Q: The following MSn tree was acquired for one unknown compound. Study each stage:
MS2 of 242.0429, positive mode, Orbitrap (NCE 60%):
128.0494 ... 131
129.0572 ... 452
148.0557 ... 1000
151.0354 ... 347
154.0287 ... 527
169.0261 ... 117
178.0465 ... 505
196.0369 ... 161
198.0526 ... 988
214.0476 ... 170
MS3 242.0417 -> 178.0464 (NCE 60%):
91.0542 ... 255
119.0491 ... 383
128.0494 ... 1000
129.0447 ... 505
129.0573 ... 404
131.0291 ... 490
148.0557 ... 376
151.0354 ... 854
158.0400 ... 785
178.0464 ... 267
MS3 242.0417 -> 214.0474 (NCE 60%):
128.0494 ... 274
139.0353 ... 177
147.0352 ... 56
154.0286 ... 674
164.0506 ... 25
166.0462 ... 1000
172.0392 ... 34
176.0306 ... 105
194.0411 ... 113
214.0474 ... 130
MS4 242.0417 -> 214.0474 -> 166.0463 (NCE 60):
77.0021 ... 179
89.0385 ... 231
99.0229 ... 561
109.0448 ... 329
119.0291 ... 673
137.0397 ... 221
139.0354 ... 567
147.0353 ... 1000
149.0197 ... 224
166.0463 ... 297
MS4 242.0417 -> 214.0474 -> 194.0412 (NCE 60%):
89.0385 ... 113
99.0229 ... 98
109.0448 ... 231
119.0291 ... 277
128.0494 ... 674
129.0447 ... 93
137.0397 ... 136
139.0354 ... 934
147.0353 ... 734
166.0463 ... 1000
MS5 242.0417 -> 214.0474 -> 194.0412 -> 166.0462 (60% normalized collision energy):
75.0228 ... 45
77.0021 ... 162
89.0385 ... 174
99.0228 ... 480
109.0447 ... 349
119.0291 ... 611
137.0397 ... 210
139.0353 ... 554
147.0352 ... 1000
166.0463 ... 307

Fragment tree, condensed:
C11H7F3NO2+ -(CHFO2)-> C10H6F2N+
C11H7F3NO2+ -(CO)-> C10H7F3NO+ -(FH)-> C10H6F2NO+ -(CO)-> C9H6F2N+
Question: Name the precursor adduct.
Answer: [M+H]+
Question: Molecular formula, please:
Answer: C11H6F3NO2
Question: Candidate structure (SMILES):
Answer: O=C(O)c1cnc2ccccc2c1C(F)(F)F
Question: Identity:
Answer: 4-(trifluoromethyl)quinoline-3-carboxylic Acid
